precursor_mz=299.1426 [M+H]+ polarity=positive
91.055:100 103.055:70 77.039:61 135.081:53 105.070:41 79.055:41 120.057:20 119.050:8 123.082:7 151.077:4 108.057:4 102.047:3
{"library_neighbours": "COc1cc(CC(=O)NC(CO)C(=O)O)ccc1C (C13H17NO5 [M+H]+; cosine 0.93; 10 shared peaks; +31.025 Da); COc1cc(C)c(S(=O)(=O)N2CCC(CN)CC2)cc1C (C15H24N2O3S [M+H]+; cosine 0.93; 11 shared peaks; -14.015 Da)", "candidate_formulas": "C14H22N2O3S (+0.7 ppm), C13H24ClFO4 (+2.0 ppm), C19H19FO2 (-5.3 ppm); 33 CHNOPSFCl formulas within 10 ppm", "formula": "C14H22N2O3S", "fragments": "135.081 C9H11O+, 105.070 C8H9+, 103.055 C8H7+, 91.055 C7H7+, 77.039 C6H5+", "diagnostic_ions": "77.039 = phenyl", "smiles": "COc1cc(C)c(S(=O)(=O)N2CCCC(N)C2)c(C)c1", "instrument": "Bruker timsTOF Pro 2", "collision_energy": "60 eV", "ccs": "168.9"}
